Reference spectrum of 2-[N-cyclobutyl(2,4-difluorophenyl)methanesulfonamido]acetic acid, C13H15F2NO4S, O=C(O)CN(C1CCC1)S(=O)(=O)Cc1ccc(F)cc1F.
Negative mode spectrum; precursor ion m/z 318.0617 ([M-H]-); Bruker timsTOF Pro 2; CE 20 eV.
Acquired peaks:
79.957;5  127.036;10  128.072;74  171.026;4  189.990;4  190.998;40  218.099;2  234.093;4  238.104;10  274.071;13  318.062;100
Ion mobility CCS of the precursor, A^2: 174.9
